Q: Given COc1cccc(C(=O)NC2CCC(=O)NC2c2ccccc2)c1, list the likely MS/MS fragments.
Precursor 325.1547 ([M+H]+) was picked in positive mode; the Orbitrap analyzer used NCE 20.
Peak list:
>30% | 135.044	173.107	174.091
5-30% | 175.075	308.128	325.154
<5% | 129.070	152.070
